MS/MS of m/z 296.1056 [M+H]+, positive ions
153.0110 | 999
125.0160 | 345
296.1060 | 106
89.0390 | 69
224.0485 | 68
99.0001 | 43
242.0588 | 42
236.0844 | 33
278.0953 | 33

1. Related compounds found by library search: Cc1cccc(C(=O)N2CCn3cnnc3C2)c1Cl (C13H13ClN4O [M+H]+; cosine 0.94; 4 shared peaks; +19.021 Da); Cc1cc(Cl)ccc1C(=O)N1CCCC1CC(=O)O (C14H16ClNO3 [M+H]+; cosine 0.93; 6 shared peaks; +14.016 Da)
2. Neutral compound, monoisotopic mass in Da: 295.0975
3. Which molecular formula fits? C15H18ClNO3
4. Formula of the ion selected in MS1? C15H19ClNO3+
5. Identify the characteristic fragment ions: 125.0160 = chlorobenzyl
6. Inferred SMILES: Cc1cccc(C(=O)N(CCC(=O)O)CC2CC2)c1Cl
7. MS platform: Bruker timsTOF Pro 2
8. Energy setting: 20/40/60 eV combined
9. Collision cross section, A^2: 163.2
